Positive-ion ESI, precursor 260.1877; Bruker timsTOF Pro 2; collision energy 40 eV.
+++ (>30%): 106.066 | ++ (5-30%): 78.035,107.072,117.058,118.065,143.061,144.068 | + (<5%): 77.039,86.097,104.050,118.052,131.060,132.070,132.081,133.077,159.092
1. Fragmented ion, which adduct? [M+H]+
2. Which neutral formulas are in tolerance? C11H22FN5O (-1.6 ppm), C14H21N5 (+2.8 ppm), C13H25NO4 (+8.0 ppm); 4 CHNOPSFCl formulas within 10 ppm
3. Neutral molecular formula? C14H21N5
4. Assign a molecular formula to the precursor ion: C14H22N5+
5. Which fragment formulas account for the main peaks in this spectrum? 106.066 C7H8N+, 86.097 C5H12N+, 78.035 C5H4N+
6. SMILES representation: CC(C)N(C)Cc1cn(C(C)c2ccccn2)nn1
